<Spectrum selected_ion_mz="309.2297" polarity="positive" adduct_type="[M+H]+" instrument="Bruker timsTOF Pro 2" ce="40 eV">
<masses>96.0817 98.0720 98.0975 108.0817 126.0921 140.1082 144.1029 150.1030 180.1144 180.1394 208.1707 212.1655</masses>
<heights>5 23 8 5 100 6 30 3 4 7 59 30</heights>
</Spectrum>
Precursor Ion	C16H29N4O2+
Formula	C16H28N4O2
Smiles	Cn1cnnc1CC1(O)CCCN(CCOCC2CCC2)C1
